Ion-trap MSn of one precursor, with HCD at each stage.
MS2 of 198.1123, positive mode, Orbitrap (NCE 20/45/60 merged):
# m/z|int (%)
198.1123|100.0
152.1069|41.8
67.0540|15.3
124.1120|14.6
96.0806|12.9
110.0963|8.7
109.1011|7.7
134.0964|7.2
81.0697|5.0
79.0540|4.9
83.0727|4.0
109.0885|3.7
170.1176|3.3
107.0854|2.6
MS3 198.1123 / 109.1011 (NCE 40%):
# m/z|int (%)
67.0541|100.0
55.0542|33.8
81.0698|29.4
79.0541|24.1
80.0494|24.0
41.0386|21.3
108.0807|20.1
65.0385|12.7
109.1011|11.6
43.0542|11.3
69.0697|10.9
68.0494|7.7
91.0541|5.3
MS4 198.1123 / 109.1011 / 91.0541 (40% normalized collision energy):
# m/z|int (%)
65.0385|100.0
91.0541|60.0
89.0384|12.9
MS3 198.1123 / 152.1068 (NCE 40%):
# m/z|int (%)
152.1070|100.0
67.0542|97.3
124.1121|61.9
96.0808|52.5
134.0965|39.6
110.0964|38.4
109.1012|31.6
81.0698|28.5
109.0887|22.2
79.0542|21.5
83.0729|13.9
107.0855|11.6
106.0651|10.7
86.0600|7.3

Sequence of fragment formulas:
C10H16NO3+, minus C2H3NO3 gives C8H13+, minus CH6 gives C7H7+
C10H16NO3+, minus CH2O2 gives C9H14NO+
adduct	[M+H]+
formula	C10H15NO3
smiles	O=C1CCCCC2(C(=O)O)CCCN12
